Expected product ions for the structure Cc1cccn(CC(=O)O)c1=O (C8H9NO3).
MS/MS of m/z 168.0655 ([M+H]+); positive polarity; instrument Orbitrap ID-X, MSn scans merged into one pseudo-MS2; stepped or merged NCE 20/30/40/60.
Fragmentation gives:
# 30-100%
65.0385 110.0600 [C6H8NO+] 122.0599 [C7H8NO+] 150.0550 [C8H8NO2+]
# 5-30%
67.0541 92.0494 [C6H6N+] 94.0650 [C6H8N+] 140.0707 [C7H10NO2+] 168.0657 [C8H10NO3+]
# 0-5%
41.0386 51.0229 53.0385 79.0416 [C5H5N+] 93.0572 [C6H7N+] 96.0443 [C5H6NO+] 138.0184
